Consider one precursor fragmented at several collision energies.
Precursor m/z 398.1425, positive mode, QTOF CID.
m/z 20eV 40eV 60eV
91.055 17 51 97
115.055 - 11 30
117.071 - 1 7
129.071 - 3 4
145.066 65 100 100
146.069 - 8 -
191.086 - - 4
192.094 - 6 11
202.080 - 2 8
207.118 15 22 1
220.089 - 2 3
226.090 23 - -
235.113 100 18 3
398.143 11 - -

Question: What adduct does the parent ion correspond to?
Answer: [M+H]+
Question: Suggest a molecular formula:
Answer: C22H23NO4S
Question: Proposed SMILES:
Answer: Cc1ccc2occ(CC(=O)N(Cc3ccccc3)C3CCS(=O)(=O)C3)c2c1
Question: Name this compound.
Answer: N-benzyl-N-(1,1-dioxo-1lambda6-thiolan-3-yl)-2-(5-methyl-1-benzofuran-3-yl)acetamide
